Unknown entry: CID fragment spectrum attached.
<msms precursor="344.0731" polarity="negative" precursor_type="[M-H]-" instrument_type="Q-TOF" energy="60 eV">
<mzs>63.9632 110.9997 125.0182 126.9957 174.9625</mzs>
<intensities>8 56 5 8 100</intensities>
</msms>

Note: [M-H]- assumed; M = 344.0731 + 1.0073 = 345.0804 Da.
For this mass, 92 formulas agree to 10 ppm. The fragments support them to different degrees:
C15H20ClNO4S +0.6 ppm, 100%
C10H17F2N3O6S -0.7 ppm, 100%
C13H19N3O4S2 -3.8 ppm, 100%
Both C15H20ClNO4S and C13H19N3O4S2 annotate the same product ions, yet the formula is C15H20ClNO4S (+0.6 ppm, RDBE 6).
Reading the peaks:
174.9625 C6H4ClO2S-, loss of C9H15NO2
110.9997 C6H4Cl-, loss of C9H15NO4S
63.9632 O2S-, loss of C15H19ClNO2
Fragmentation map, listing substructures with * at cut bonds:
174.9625 *S(=O)(=O)c1cccc(Cl)c1
110.9997 *c1cccc(Cl)c1
This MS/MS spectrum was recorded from c1ccc(Cl)cc1S(=O)(=O)NC1(C(=O)OC)CCCCCC1, which has the formula C15H20ClNO4S.
